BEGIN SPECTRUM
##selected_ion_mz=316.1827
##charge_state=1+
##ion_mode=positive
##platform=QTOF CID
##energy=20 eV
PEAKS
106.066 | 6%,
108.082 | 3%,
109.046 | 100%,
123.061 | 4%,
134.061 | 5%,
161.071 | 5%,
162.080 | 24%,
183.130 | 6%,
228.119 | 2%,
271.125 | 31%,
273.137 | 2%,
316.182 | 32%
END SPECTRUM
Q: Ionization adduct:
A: [M+H]+
Q: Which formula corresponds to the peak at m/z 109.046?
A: C7H6F+
Q: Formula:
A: C18H22FN3O
Q: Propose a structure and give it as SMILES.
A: CN(C)Cc1ccc(CNC(=O)c2[nH]ccc2C2CC2)cc1F
